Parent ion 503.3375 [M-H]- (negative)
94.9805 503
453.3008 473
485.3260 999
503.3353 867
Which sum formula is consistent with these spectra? C30H48O6. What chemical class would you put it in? Lipids and lipid-like molecules > Prenol lipids > Triterpenoids. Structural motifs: carboxylic acid, alcohol. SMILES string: CC1CCC2(C(=O)O)CCC3(C)C(=CCC4C5(C)CC(O)C(O)C(C)(CO)C5CCC43C)C2C1(C)O. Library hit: Myrianthic acid. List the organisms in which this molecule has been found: Rubus coreanus, Rosa laevigata, Myrianthus arboreus, Actinidia chinensis and 9 more. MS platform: Orbitrap ID-X. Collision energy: NCE 45%.
